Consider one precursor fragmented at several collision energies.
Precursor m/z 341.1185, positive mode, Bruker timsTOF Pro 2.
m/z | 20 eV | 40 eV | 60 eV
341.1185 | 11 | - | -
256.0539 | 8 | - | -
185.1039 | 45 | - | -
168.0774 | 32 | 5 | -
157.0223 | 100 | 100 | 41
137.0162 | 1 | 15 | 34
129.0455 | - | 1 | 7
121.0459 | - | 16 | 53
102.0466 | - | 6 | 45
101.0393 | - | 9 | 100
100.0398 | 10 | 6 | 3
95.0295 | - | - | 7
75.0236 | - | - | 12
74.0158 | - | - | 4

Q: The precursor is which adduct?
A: [M+H]+
Q: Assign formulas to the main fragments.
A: 185.1039 C7H13N4O2+, 168.0774 C7H10N3O2+, 157.0223 C8H7ClF+, 121.0459 C8H6F+
Q: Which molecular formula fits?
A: C15H18ClFN4O2
Q: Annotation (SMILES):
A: CC(NC(=O)CCc1nc(N(C)C)no1)c1ccc(F)cc1Cl
